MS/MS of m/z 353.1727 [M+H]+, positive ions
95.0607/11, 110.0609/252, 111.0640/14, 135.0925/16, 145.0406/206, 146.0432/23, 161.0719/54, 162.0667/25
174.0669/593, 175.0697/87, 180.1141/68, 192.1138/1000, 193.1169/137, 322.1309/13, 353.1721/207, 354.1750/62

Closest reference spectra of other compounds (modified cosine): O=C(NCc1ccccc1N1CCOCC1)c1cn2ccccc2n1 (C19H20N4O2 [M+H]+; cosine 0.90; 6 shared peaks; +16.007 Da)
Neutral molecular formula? C18H20N6O2
Fragment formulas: 192.1138 C10H14N3O+, 180.1141 C9H14N3O+, 174.0669 C9H8N3O+, 145.0406 C8H5N2O+, 110.0609 C6H8NO+
If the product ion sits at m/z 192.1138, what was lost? C8H7N3O
Give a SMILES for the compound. CN1C(=O)CC(CNC(=O)c2cccc3[nH]cnc23)C1c1cnn(C)c1
MS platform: Bruker timsTOF Pro 2
Energy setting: 20 eV
CCS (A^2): 185.0
